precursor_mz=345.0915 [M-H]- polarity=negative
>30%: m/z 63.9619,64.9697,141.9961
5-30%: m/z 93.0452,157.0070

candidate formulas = C17H18N2O4S (+0.1 ppm), C12H21F2O7P (-1.5 ppm), C10H13ClF2N10 (+1.9 ppm), C13H22F3O3PS (+2.4 ppm); 48 CHNOPSFCl formulas within 5 ppm
formula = C17H18N2O4S
fragments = 157.0070 C5H5N2O2S-; 64.9697 HO2S-; 63.9619 O2S-
groups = carboxylic acid; sulfonamide; benzene ring; pyridine; pyrrolidine
smiles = O=C(O)c1cncc(S(=O)(=O)N2CCC(Cc3ccccc3)C2)c1
instrument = Orbitrap ID-X
collision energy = 60% (normalized)
